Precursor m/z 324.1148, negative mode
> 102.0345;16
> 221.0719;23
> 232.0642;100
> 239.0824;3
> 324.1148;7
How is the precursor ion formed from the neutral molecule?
[M-H]-
Molecular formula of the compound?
C21H15N3O
Key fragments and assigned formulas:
232.0642 C15H8N2O-; 221.0719 C14H9N2O-; 102.0345 C7H4N-
Which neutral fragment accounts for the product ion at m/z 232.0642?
C6H6N
Structure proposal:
c1cccc(NC(=O)c2ccccc2N=Cc2ccc(C#N)cc2)c1
Instrument:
Orbitrap ID-X
Energy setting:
NCE 20
